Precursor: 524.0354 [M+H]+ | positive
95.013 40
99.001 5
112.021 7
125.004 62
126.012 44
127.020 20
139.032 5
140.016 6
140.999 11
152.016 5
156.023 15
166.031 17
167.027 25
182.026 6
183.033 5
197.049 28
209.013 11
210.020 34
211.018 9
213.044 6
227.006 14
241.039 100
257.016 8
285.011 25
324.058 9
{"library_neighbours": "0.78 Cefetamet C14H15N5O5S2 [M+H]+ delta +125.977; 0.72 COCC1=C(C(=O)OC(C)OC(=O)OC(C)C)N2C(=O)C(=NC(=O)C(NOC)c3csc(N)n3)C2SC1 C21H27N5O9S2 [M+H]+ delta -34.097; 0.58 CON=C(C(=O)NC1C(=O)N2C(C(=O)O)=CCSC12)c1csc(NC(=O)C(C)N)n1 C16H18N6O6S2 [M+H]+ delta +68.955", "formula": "C19H17N5O7S3", "fragments": "285.011 C9H9N4O3S2+; 210.020 C7H6N4O2S+; 197.049 C7H9N4OS+; 167.027 C7H7N2OS+; 127.020 C4H5N3S+; 126.012 C4H4N3S+; 125.004 C4H3N3S+; 95.013 C5H3O2+", "class": "Beta lactams", "groups": "carboxylic acid; amide; lactam; thioether; furan; thiazole", "smiles": "CON=C(C(=O)NC1C(=O)N2C(C(=O)O)=C(CSC(=O)c3ccco3)CSC12)c1csc(N)n1", "name": "Ceftiofur", "instrument": "Orbitrap ID-X", "collision_energy": "NCE 20/30/60 merged"}
